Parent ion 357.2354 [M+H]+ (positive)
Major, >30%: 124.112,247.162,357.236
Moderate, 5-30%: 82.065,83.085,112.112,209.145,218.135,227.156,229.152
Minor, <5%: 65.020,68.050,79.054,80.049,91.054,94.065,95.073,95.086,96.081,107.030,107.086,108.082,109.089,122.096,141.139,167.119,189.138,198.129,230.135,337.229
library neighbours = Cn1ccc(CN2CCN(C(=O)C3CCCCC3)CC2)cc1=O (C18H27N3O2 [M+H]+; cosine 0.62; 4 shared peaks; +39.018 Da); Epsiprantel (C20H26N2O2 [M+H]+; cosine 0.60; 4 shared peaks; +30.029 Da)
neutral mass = 356.2275
candidate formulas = C14H28N8O3 (-0.9 ppm), C19H30F2N2O2 (+1.7 ppm), C24H33Cl (+2.9 ppm), C15H26F2N8 (+9.2 ppm); 29 CHNOPSFCl formulas within 10 ppm
formula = C19H30F2N2O2
smiles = CC(C(=O)N1CCC(C2(NC(=O)CC(C)(F)F)CC2)CC1)C1CCC1
instrument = Bruker timsTOF Pro 2
collision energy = 20/40/60 eV combined
ccs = 184.0
